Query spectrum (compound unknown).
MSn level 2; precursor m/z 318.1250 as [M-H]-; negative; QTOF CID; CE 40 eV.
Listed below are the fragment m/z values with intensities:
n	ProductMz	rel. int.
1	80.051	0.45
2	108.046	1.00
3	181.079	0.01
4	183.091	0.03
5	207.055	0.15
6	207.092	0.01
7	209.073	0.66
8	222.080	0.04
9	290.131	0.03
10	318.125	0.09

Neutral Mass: 319.1321
Precursor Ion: C19H16N3O2-
Fragments: 222.080 C14H10N2O-, 209.073 C13H9N2O-, 207.055 C13H7N2O-, 108.046 C6H6NO-, 80.051 C5H6N-
Formula: C19H17N3O2
Rdbe: 13
Groups: amide, benzene ring, pyridine
Name: 1-methyl-2-oxo-N-{4-[(pyridin-4-yl)methyl]phenyl}-1,2-dihydropyridine-4-carboxamide
Smiles: Cn1ccc(C(=O)Nc2ccc(Cc3ccncc3)cc2)cc1=O
